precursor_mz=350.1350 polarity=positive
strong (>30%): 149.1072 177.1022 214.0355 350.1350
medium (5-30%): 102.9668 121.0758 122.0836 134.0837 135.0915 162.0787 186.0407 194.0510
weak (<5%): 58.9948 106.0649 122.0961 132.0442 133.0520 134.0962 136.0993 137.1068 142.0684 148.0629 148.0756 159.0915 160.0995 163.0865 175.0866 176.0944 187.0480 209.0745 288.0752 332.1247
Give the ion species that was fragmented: [M+H]+
Monoisotopic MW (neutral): 349.1283
Formula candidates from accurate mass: C17H23N3OS2 (-1.5 ppm), C8H22F2N7O2PS (+4.5 ppm), C11H19F4N3O5 (+4.7 ppm), C14H24FN3O2S2 (-4.8 ppm); 39 CHNOPSFCl formulas within 5 ppm
MolecularFormula: C17H23N3OS2
Major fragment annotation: 214.0355 C9H12NOS2+; 177.1022 C10H13N2O+; 149.1072 C9H13N2+
What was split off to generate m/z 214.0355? C8H12N2
Functional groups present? amide; aniline nitrogen; thioether; benzene ring; thiazole
Assigned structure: CN(C)c1ccc(NC(=O)CSc2nc(C(C)(C)C)cs2)cc1
Which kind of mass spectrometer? Orbitrap ID-X
Which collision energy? merged NCE 20/30/60
